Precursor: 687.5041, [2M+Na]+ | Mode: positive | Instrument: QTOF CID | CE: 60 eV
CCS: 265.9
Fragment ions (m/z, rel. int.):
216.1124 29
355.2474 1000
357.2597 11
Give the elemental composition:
C19H32N4O
What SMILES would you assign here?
CC(C)C(CNC(=O)N1CCC2(CCCCC2)C1)c1ccnn1C
